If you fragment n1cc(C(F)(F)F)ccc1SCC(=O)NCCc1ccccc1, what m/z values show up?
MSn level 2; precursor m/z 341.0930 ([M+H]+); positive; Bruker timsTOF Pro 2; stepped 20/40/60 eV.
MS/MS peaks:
Ion m/z, RelativeIntensity
105.070, 0.06
126.015, 0.04
146.022, 0.36
148.037, 0.03
192.009, 1.00
194.006, 0.05
220.004, 0.90
222.001, 0.05
CCS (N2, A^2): 175.1
